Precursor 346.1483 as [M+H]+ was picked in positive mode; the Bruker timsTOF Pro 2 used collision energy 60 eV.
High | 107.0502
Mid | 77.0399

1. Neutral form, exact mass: 345.1399
2. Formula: C19H23NO3S
3. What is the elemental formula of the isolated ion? C19H24NO3S+
4. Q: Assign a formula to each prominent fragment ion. 107.0502 C7H7O+; 77.0399 C6H5+
5. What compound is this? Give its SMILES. c1ccc(CS(=O)CC(=O)Nc2ccc(C)cc2)c(OC(C)C)c1
